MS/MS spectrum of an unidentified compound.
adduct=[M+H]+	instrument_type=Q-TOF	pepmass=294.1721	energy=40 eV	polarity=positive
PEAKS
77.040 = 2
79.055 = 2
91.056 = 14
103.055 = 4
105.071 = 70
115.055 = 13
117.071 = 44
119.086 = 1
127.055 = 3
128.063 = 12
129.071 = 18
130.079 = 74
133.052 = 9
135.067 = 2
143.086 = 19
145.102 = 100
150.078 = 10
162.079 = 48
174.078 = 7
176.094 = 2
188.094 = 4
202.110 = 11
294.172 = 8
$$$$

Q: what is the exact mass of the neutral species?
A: 293.1640
Q: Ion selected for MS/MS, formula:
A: C17H20N5+
Q: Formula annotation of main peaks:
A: 145.102 C11H13+, 130.079 C10H10+, 105.071 C8H9+
Q: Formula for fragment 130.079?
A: C10H10+
Q: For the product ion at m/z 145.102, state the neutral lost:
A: C6H7N5
Q: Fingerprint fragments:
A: 91.056 = benzyl/tropylium
Q: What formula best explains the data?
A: C17H19N5
Q: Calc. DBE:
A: 11
Q: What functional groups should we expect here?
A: aniline nitrogen, benzene ring, pyrrolidine, pyrazole, pyrimidine
Q: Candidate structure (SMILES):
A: Cc1cccc(C2CCCN2c2ncnc3c2cnn3C)c1
